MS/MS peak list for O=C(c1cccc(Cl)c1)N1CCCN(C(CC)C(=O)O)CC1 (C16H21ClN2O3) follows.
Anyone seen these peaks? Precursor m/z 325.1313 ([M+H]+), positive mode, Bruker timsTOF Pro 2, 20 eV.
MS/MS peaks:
mass/charge,I(rel),assignment
138.9952,9,C7H4ClO+
141.1395,2,C8H17N2+
142.0871,3,C7H12NO2+
196.0529,28,C10H11ClNO+
208.0533,5,C11H11ClNO+
222.0686,3,C12H13ClNO+
279.1265,78,C15H20ClN2O+
282.0905,5,C14H17ClNO3+
325.1318,100,C16H22ClN2O3+
